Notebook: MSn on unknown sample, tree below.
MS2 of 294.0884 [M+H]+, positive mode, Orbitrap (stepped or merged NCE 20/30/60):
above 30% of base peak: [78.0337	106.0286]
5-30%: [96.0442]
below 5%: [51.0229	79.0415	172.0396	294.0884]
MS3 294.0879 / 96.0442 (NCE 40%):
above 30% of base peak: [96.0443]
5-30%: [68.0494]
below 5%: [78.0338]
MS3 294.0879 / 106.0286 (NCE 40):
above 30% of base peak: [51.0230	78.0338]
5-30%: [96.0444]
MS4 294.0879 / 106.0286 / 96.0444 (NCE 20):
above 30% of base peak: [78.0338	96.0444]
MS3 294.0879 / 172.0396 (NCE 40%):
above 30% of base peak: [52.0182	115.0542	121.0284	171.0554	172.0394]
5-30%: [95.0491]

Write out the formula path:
C16H12N3O3+, minus C10H8N2O2 gives C6H4NO+
C16H12N3O3+, minus C6H6N2O gives C10H6NO2+
{"formula": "C16H11N3O3", "smiles": "O=C(NN=Cc1coc2ccccc2c1=O)c1cccnc1", "name": "STAT5 Inhibitor"}
